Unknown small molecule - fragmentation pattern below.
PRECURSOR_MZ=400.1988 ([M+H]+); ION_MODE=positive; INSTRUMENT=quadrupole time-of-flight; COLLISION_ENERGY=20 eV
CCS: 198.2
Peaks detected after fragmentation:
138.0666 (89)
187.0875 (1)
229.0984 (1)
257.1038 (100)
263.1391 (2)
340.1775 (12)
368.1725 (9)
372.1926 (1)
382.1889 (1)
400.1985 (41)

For [M+H]+ the neutral molecule weighs 400.1988 - 1.0073 = 399.1915.
Candidates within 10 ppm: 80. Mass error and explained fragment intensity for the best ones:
C18H30N3O5P -2.0 ppm, 100%
C20H25N5O4 +2.2 ppm, 100%
C18H22FN9O -4.0 ppm, 100%
C20H25F4N3O -4.6 ppm, 100%
Tied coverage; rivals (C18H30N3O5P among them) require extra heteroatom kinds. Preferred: C20H25N5O4, +2.2 ppm, RDBE 11.
How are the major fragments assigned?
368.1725 C19H22N5O3+, loss of methanol (CH4O)
340.1775 C18H22N5O2+, loss of C2H4O2
257.1038 C13H13N4O2+, loss of C7H13NO2
138.0666 C6H8N3O+, loss of C14H18N2O3
Parts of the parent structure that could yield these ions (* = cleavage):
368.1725 *C(=O)C1CCCCN1C(=O)c1cccc(NC(=O)CCc2cn(C)nn2)c1
340.1775 *C1CCCCN1C(=O)c1cccc(NC(=O)CCc2cn(C)nn2)c1
257.1038 *C(=O)c1cccc(NC(=O)CCc2cn(C)nn2)c1
138.0666 *C(=O)CCc1cn(C)nn1
All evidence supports C20H25N5O4 with the connectivity COC(=O)C1CCCCN1C(=O)c1cccc(NC(=O)CCc2cn(C)nn2)c1.
